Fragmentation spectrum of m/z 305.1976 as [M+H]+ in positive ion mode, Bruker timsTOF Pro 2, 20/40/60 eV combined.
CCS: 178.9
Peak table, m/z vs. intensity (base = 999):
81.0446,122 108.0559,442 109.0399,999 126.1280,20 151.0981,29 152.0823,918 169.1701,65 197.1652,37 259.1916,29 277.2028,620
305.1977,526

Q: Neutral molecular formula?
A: C16H24N4O2
Q: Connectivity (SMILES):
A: Cc1nc(C(=O)N2CCNC(=O)C2CC2CCCCC2)c[nH]1
Q: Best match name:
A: 3-(cyclohexylmethyl)-4-(2-methyl-1H-imidazole-4-carbonyl)piperazin-2-one
